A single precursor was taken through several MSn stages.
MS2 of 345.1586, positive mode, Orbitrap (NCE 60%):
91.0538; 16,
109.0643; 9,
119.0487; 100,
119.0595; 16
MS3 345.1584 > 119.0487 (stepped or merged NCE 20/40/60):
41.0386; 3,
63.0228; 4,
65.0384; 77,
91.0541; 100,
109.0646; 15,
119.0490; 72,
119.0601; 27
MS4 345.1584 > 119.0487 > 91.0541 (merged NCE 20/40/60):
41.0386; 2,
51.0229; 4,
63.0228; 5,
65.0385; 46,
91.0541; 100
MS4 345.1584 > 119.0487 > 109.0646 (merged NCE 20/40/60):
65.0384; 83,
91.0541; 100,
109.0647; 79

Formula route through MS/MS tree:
C22H21N2O2+ -(C14H14N2O)-> C8H7O+ -(CO)-> C7H7+
ADDUCT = [M+H]+
FORMULA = C22H20N2O2
SMILES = Cc1ccc(C(=O)Nc2cccc(NC(=O)c3ccc(C)cc3)c2)cc1
